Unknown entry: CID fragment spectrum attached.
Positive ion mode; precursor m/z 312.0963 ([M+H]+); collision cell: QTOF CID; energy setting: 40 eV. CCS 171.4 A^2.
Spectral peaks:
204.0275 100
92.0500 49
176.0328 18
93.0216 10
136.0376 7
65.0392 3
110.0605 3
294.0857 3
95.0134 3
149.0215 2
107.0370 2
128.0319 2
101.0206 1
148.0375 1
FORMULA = C14H12F3N3O2
SMILES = c1(OCC(F)(F)F)ccc(C(=O)Nc2cccc(C)n2)cn1
NAME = N-(6-methylpyridin-2-yl)-6-(2,2,2-trifluoroethoxy)pyridine-3-carboxamide
